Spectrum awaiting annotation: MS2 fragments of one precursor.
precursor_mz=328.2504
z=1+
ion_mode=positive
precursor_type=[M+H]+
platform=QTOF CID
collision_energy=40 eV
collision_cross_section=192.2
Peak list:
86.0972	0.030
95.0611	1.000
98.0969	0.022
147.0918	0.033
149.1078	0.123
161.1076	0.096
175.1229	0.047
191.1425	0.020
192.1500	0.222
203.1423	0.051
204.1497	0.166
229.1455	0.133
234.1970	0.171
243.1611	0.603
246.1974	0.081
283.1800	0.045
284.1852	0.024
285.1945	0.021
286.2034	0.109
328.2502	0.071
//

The [M+H]+ assignment implies a neutral mass of 328.2504 - 1.0073 = 327.2431 Da.
Tolerance 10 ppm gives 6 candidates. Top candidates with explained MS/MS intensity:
C16H30FN5O -1.0 ppm, 20%
C19H29N5 +2.5 ppm, 63%
C18H34ClN3 -3.1 ppm, 1%
C16H33N5S -7.8 ppm, 19%
We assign C19H29N5, which fits the MS/MS peaks best (+2.5 ppm; RDBE = 8).
The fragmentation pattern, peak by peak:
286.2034 C16H24N5+, loss of propene (C3H6)
243.1611 C14H19N4+, loss of C5H11N
234.1970 C14H24N3+, loss of C5H6N2
229.1455 C13H17N4+, loss of C6H13N
204.1497 C12H18N3+, loss of C7H12N2
192.1500 C11H18N3+, loss of C8H12N2
161.1076 C10H13N2+, loss of C9H17N3
149.1078 C9H13N2+, loss of C10H17N3
95.0611 C5H7N2+, loss of C14H23N3
These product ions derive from c1c(CNc2cc(C)cc(N3CCN(C(C)C)CC3)c2)cnn1C, molecular formula C19H29N5.
